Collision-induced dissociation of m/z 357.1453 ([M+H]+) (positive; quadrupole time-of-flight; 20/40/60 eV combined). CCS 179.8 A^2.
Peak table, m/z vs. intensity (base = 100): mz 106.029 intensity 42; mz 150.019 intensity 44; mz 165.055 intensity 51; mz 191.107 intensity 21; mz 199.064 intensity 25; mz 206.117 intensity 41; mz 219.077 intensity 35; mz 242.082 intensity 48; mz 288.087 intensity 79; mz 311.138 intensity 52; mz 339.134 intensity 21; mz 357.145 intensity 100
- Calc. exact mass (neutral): 356.1372
- Formula, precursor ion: C19H21N2O5+
- Fragment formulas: 339.134 C19H19N2O4+, 311.138 C18H19N2O3+, 219.077 C11H11N2O3+, 206.117 C12H16NO2+, 199.064 C12H9NO2+, 191.107 C12H15O2+, 150.019 C7H4NO3+, 106.029 C6H4NO+
- Any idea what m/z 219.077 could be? C11H11N2O3+
- Which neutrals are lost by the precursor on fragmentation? H2O (water) to 339.134; CH2O2 (formic acid (or H2O + CO)) to 311.138
- Which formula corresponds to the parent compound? C19H20N2O5
- Rings/DBs: 11
- Does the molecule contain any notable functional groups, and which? carboxylic acid, amide, methoxy, benzene ring, pyridine, pyrrolidine
- Write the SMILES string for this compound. C1(c2ccc(OC)cc2OC)CCCN1C(=O)c1ccc(C(=O)O)nc1
- What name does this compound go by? 5-[2-(2,4-dimethoxyphenyl)pyrrolidine-1-carbonyl]pyridine-2-carboxylic acid
